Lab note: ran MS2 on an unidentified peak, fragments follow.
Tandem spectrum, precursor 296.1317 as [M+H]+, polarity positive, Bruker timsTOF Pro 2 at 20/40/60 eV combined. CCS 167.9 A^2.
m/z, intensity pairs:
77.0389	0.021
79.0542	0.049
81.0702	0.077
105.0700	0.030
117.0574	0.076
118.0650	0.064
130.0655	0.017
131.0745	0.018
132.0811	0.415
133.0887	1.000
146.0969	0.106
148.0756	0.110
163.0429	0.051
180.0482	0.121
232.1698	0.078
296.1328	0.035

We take [M+H]+, so the intact neutral weighs 296.1317 - 1.0073 = 295.1244 Da.
Got 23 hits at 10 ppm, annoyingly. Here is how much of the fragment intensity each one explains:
C13H15F2N5O -0.1 ppm, 91%
C15H21NO3S +0.7 ppm, 99%
C11H17N7OS +9.8 ppm, 93%
m/z 163.0429 unexplained by C11H17N7OS; explained by C15H21NO3S as C6H11O3S+.
Selected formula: C15H21NO3S (error +0.7 ppm, RDBE 6).
The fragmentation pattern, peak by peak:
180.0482 C9H10NOS+, loss of C6H12O2
133.0887 C9H11N+, loss of C6H11O3S
132.0811 C9H10N+, loss of C6H12O3S
117.0574 C8H7N+, loss of C7H15O3S
81.0702 C6H9+, loss of C9H13NO3S
The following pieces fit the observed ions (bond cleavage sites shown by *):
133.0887 *N1CCc2cccc(C)c21
132.0811 *N1CCc2cccc(C)c21
117.0574 *c1cccc2c1N(*)CC2
Taken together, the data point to Cc1cccc2c1N(S(=O)(=O)CCC1CCCO1)CC2 (C15H21NO3S).
